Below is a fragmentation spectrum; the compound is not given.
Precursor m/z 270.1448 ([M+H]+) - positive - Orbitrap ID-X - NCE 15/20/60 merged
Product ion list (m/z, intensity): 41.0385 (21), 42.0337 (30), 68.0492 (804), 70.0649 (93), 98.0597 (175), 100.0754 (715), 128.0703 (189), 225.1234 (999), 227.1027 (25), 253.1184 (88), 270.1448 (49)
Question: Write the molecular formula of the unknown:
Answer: C12H19N3O4
Question: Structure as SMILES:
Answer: N1(C)CC(C(=O)N2CC(OC)CC2C(N)=O)CC1=O
